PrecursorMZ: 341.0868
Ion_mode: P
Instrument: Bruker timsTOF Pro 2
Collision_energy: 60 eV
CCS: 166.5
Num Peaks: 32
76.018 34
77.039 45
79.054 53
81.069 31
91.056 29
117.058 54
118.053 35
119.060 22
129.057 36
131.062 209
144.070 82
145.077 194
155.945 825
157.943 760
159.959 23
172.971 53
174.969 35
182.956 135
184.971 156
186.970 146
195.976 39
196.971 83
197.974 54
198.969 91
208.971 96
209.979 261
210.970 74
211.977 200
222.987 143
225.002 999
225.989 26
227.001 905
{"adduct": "[M+H]+", "precursor_ion": "C15H22BrN2O2+", "fragments": "225.002 C9H10BrN2+, 209.979 C8H7BrN2+, 155.945 C5H3BrN+", "formula": "C15H21BrN2O2", "smiles": "CC1(O)CCOCC1C1CCCN1c1ccc(Br)cn1", "name": "3-[1-(5-bromopyridin-2-yl)pyrrolidin-2-yl]-4-methyloxan-4-ol"}
